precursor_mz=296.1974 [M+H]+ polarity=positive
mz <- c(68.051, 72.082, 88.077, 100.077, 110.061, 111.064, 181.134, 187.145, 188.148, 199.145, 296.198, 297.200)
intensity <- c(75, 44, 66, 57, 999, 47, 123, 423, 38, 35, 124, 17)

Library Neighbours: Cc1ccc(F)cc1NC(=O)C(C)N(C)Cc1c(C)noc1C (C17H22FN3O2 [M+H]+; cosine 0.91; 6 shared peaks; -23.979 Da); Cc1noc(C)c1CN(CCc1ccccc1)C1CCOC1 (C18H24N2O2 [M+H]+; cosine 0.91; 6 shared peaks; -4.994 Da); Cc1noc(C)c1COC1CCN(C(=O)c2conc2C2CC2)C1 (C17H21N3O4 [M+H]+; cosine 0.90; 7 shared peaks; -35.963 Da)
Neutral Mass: 295.1896
Candidate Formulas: C15H25N3O3 (+1.8 ppm), C10H26ClN7O (+4.7 ppm), C9H26N7O2P (+5.3 ppm), C13H22FN7 (-6.6 ppm), C15H28ClF2N (+7.8 ppm); 13 CHNOPSFCl formulas within 10 ppm
Formula: C15H25N3O3
Rdbe: 5
Smiles: Cc1noc(C)c1CNC(C(=O)N1CCOCC1)C(C)C
Name: 2-{[(3,5-dimethyl-1,2-oxazol-4-yl)methyl]amino}-3-methyl-1-(morpholin-4-yl)butan-1-one
Instrument: Bruker timsTOF Pro 2
Collision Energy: stepped 20/40/60 eV
Ccs: 169.0
